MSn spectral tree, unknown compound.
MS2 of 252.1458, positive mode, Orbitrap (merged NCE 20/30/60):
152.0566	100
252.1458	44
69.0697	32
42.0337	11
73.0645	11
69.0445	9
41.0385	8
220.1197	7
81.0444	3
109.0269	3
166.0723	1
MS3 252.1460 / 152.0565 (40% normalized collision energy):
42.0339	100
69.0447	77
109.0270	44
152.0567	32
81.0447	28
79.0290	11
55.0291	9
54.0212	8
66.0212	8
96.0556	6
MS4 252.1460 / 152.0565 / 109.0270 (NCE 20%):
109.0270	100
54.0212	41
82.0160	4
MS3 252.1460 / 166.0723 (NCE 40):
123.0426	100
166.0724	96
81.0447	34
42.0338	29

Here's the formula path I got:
C11H18N5O2+, minus C6H12O gives C5H6N5O+, minus CH3N2 gives C4H3N3O+
C11H18N5O2+, minus C5H10O gives C6H8N5O+
ADDUCT	[M+H]+
FORMULA	C11H17N5O2
SMILES	COC(C)(C)CCn1cnc2c(nnn2C)c1=O
